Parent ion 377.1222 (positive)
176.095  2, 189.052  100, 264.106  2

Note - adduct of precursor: [M+H]+. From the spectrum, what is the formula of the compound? C18H15F3N4O2. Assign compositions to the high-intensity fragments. 189.052 C9H8F3O+. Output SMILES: COc1ccc(C(NC(=O)c2cn(-c3ccccc3)nn2)C(F)(F)F)cc1. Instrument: Orbitrap ID-X. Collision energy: NCE 15%.
